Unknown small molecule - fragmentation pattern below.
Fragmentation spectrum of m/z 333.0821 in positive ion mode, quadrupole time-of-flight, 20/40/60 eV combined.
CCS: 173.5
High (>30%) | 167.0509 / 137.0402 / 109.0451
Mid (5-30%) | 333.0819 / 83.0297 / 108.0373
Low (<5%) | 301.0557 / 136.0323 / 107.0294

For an [M+H]+ ion, the uncharged species has mass 333.0821 - 1.0073 = 332.0748 Da.
88 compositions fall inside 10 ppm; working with C15H13FN4O2S (+1.5 ppm; RDBE 11).
What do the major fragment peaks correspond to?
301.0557 C14H10FN4OS+, loss of methanol (CH4O)
167.0509 C9H8FO2+, loss of C6H6N4S
137.0402 C8H6FO+, loss of C7H8N4OS
109.0451 C7H6F+, loss of C8H8N4O2S; fluorobenzyl
108.0373 C7H5F+, loss of C8H9N4O2S
Interpreted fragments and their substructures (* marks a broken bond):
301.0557 *C(=O)c1ccc(F)c(CSc2ncnc3c2cnn3C)c1
167.0509 *Cc1cc(C(=O)OC)ccc1F
137.0402 *Cc1cc(C(*)=O)ccc1F
109.0451 *Cc1cc(*)ccc1F
The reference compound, COC(=O)c1ccc(F)c(CSc2ncnc3c2cnn3C)c1, has the formula C15H13FN4O2S.
